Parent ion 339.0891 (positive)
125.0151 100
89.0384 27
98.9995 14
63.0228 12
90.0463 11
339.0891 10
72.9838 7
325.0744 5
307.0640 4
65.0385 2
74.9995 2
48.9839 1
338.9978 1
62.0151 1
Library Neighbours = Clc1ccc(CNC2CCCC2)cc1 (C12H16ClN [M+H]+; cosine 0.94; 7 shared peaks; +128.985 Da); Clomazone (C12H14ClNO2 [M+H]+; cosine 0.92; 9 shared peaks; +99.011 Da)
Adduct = [M+H]+
Formula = C19H15ClN2O2
Precursor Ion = C19H16ClN2O2+
Fragments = 325.0744 C18H14ClN2O2+, 307.0640 C18H12ClN2O+, 125.0151 C7H6Cl+, 90.0463 C7H6+, 89.0384 C7H5+
Neutral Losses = CH4O (methanol) to 307.0640
Smiles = COC(=O)c1nn(Cc2ccc(Cl)cc2)c2c1Cc1ccccc1-2
Instrument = Orbitrap ID-X, MSn scans merged into one pseudo-MS2
Collision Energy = merged NCE 20/30/40/60
